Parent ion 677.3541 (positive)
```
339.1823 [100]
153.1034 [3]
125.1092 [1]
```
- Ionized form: [2M+H]+
- Formula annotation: C19H22N4O2
- Assign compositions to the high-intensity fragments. 339.1823 C19H23N4O2+
- Structure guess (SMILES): CC(C)(C)c1ncc(NC(=O)c2cccc(NC(=O)C3CC3)c2)cn1
- Instrument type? Bruker timsTOF Pro 2
- Which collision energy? stepped 20/40/60 eV
- Collision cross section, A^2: 264.4
